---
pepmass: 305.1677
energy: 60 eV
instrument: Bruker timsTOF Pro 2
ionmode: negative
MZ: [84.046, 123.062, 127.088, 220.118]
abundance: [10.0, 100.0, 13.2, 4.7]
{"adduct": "[M-H]-", "neutral_mass": "306.1744", "precursor_ion": "C17H22FN2O2-", "fragments": "127.088 C6H11N2O-; 123.062 C8H8F-; 84.046 C4H6NO-", "formula": "C17H23FN2O2", "rdbe": "7", "groups": "amide, benzene ring, pyrrolidine, aryl fluoride", "smiles": "CC(=O)N1CCC(C)(C(=O)NCCc2ccc(F)cc2C)C1"}
